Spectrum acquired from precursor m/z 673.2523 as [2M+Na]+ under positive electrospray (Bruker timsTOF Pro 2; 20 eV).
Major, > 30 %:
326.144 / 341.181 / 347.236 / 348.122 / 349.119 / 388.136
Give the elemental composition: C19H19NO4. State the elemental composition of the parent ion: C38H38N2NaO8+. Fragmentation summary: 348.122 C19H19NNaO4+.
